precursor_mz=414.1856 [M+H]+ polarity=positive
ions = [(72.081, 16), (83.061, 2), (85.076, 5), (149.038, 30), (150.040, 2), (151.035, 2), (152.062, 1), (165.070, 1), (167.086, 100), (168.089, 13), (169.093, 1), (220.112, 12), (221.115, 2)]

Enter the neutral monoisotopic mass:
413.1773
What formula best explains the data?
C22H27N3O3S
Give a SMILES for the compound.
O=C(Cc1ccc(-c2ccccc2)cc1)N1CCN(S(=O)(=O)N2CCCC2)CC1
Compound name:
2-{[1,1'-biphenyl]-4-yl}-1-[4-(pyrrolidine-1-sulfonyl)piperazin-1-yl]ethan-1-one
Instrument:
Bruker timsTOF Pro 2
CE:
40 eV
Collision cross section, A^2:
205.1
